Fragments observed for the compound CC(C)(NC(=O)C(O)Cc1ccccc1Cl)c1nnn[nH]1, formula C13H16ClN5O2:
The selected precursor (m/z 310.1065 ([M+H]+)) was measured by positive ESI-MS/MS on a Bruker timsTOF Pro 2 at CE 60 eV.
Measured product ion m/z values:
- 5-30%: 140.0277; 139.0315 [C8H8Cl+]; 75.0241 [C6H3+]; 113.0161 [C6H6Cl+]
- >30%: 103.0547 [C8H7+]; 102.0469 [C8H6+]; 137.0159 [C8H6Cl+]; 91.0549 [C7H7+]; 101.0391 [C8H5+]; 111.0673 [C4H7N4+]; 77.0397 [C6H5+]; 83.0610
